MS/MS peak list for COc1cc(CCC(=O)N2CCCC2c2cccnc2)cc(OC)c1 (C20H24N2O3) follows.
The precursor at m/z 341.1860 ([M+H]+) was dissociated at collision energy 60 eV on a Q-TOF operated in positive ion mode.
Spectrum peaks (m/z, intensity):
m/z 151.0761: 100 "C9H11O2+"; 130.0661: 39 "C9H8N+"; 117.0583: 39 "C8H7N+"; 91.0552: 28 "C7H7+"; 77.0401: 23 "C6H5+"; 132.0819: 23 "C9H10N+"; 105.0710: 22 "C8H9+"; 147.0924: 18 "C9H11N2+"; 165.0916: 17 "C10H13O2+"; 103.0551: 16 "C8H7+"; 80.0508: 15 "C5H6N+"
